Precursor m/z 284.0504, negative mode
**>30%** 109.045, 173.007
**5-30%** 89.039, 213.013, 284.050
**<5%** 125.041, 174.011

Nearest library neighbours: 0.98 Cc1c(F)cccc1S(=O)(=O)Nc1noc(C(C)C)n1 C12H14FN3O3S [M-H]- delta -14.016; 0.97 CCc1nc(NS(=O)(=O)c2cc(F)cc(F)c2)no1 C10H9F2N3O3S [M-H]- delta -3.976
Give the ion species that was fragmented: [M-H]-
Monoisotopic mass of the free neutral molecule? 285.0583
Formulas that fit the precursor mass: C9H14F2NO5P (-0.3 ppm), C11H12FN3O3S (-2.3 ppm), C13H16ClNO2S (-4.7 ppm), C10H17ClFNO3S (-8.7 ppm); 41 CHNOPSFCl formulas within 10 ppm
Elemental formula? C11H12FN3O3S
Fragmentation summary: 173.007 C7H6FO2S-; 109.045 C7H6F-; 89.039 C7H5-
Detected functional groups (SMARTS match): sulfonamide; benzene ring; aryl fluoride
Proposed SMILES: CCc1nc(NS(=O)(=O)c2cccc(F)c2C)no1
MS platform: Bruker timsTOF Pro 2
CE: 20/40/60 eV combined
CCS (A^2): 159.3
